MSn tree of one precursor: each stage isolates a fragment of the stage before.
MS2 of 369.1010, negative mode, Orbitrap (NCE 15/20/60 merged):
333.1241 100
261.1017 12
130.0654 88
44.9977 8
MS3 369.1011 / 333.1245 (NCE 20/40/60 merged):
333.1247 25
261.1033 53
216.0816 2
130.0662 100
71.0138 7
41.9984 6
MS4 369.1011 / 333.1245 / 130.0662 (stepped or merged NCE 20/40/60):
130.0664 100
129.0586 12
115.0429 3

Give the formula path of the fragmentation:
C20H18ClN2O3-, minus ClH gives C20H17N2O3-, minus C11H9NO3 gives C9H8N-
1. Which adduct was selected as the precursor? [M+Cl]-
2. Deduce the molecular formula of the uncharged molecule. C20H18N2O3
3. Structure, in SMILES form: Cc1[nH]c2ccccc2c1C1c2ccccc2C(=O)N1CCC(=O)O
